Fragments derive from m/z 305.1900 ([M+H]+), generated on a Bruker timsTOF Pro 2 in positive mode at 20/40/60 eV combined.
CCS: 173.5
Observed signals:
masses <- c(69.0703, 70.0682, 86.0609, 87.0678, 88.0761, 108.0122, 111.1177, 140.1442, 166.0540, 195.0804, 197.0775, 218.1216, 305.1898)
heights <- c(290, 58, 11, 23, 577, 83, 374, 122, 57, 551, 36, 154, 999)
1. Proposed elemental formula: C14H28N2O3S
2. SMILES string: CC1CCCC(NCCS(=O)(=O)N2CCOCC2)C1C
3. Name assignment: 2,3-dimethyl-N-[2-(morpholine-4-sulfonyl)ethyl]cyclohexan-1-amine
